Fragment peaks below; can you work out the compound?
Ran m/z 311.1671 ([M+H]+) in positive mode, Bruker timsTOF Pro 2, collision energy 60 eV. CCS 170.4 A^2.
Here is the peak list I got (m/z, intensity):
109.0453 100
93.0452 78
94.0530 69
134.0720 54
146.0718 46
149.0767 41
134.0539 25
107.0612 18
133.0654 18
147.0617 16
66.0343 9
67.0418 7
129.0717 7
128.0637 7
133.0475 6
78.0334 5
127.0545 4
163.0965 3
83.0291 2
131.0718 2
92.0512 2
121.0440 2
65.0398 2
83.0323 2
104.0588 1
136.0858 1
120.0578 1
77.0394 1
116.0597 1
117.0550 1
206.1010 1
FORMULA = C18H19FN4
SMILES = c1ccn2c(CCNC3CCCc4cc(F)ccc43)nnc2c1
